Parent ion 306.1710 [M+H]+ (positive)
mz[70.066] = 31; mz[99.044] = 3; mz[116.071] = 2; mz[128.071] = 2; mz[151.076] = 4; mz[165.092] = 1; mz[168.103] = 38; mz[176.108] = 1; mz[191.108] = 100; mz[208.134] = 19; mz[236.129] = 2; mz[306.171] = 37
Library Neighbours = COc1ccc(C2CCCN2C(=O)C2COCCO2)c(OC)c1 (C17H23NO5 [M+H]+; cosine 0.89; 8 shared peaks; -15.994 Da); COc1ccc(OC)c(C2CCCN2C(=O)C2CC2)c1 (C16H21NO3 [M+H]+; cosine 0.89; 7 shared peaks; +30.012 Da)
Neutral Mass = 305.1627
Formula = C17H23NO4
Smiles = COc1ccc(C2CCCN2C(=O)C2CCOC2)c(OC)c1
Instrument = Bruker timsTOF Pro 2
Collision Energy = 20 eV
Ccs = 168.9
